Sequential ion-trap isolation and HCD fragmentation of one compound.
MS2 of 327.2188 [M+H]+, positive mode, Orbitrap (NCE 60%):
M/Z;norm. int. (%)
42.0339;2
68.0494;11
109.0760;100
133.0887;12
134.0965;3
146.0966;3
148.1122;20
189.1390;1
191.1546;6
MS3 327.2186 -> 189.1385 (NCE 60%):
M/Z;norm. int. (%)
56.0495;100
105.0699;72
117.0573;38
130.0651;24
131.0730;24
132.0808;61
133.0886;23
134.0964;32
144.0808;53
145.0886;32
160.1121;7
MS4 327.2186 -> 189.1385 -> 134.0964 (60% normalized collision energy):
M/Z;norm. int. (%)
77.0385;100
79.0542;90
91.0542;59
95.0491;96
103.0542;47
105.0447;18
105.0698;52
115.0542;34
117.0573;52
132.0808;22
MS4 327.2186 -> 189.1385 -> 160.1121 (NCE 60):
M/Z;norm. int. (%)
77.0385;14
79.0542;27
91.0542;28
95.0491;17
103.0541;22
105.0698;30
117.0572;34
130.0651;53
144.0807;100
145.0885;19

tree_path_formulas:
C19H27N4O+ -(C7H10N2O)-> C12H17N2+ -(C3H5N)-> C9H12N+
C19H27N4O+ -(C7H10N2O)-> C12H17N2+ -(CH3N)-> C11H14N+
- Candidate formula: C19H26N4O
- Translate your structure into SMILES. Cc1cccc(N2CCN(C(=O)Cc3c(C)n[nH]c3C)CC2)c1C
- Compound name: 2-(3,5-dimethyl-1H-pyrazol-4-yl)-1-[4-(2,3-dimethylphenyl)piperazin-1-yl]ethan-1-one
